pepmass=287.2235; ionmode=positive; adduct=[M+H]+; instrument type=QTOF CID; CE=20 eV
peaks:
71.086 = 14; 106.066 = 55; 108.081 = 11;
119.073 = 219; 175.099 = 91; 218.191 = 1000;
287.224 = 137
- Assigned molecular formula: C17H26N4
- What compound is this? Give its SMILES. CCC(CC)(CC)CNc1cccc(Cn2cncn2)c1
